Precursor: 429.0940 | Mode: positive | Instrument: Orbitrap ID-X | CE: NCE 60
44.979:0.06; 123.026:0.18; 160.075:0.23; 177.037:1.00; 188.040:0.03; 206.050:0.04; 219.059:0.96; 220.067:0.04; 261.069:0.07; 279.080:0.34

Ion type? [M+H]+
Proposed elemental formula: C21H20N2O4S2
Write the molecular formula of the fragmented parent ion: C21H21N2O4S2+
Assign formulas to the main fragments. 279.080 C13H15N2O3S+; 261.069 C13H13N2O2S+; 220.067 C11H12N2OS+; 219.059 C11H11N2OS+; 206.050 C10H10N2OS+; 123.026 C7H7S+; 44.979 CHS+
Resolved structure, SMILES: COc1ccc(-c2nc(NC(=O)CSc3ccccc3)sc2CCC(=O)O)cc1
